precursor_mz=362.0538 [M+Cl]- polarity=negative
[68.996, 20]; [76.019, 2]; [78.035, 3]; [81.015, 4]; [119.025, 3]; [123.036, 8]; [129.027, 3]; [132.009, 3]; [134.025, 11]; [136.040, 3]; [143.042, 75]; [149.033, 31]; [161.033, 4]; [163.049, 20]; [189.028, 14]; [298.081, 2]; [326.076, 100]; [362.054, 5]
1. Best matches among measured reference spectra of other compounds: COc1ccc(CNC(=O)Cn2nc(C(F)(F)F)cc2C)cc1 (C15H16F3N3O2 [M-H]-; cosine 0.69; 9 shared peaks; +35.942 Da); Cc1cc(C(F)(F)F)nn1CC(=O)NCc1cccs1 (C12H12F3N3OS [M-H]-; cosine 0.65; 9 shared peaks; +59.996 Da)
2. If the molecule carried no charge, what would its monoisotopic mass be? 327.0831
3. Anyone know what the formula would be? C14H12F3N3O3
4. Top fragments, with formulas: 326.076 C14H11F3N3O3-, 189.028 C7H4F3N2O-, 163.049 C6H6F3N2-, 149.033 C5H4F3N2-, 143.042 C6H5F2N2-, 134.025 C7H4NO2-, 123.036 C6H4FN2-, 68.996 CF3-
5. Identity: N-(1,3-benzodioxol-5-yl)-2-[5-methyl-3-(trifluoromethyl)-1H-pyrazol-1-yl]acetamide
6. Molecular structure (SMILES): C(=O)(Cn1nc(C(F)(F)F)cc1C)Nc1ccc2c(c1)OCO2
7. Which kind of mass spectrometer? Orbitrap ID-X, MSn scans merged into one pseudo-MS2
8. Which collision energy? NCE 15/20/40/60 merged
